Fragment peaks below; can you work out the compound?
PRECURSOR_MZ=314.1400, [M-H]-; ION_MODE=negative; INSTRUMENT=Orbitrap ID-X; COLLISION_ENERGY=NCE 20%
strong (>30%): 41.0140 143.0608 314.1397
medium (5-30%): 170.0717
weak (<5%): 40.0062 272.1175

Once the [M-H]- adduct is accounted for, M = 314.1400 + 1.0073 = 315.1473 Da.
5 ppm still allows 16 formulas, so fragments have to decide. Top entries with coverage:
C11H21N7O2S -1.5 ppm, 96%
C8H19F2N7O4 +2.0 ppm, 96%
C19H17N5 -3.6 ppm, 100%
C12H22N5O3P +4.0 ppm, 95%
Given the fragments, C19H17N5 is the most plausible formula (-3.6 ppm; RDBE 14).
Peak-by-peak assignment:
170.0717 C10H8N3-, loss of C9H8N2
143.0608 C9H7N2-, loss of C10H9N3
41.0140 CHN2-, loss of C18H15N3
Annotation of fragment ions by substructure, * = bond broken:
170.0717 *C(=NC(C)c1ccccc1)NC#N
143.0608 *Nc1cccc2ncccc12
So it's CC(N=C(NC#N)Nc1cccc2ncccc12)c1ccccc1, which fits C19H17N5.
